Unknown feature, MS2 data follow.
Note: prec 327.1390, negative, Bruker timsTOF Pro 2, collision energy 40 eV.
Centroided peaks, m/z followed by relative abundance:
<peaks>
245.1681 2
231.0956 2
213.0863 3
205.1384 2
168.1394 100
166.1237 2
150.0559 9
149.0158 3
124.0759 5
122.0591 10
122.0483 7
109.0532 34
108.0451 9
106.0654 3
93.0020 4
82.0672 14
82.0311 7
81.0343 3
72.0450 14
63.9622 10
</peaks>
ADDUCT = [M-H]-
FORMULA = C15H24N2O4S
SMILES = Cc1cc(CS(=O)(=O)C(C)C(=O)NCC2CCCCC2)no1
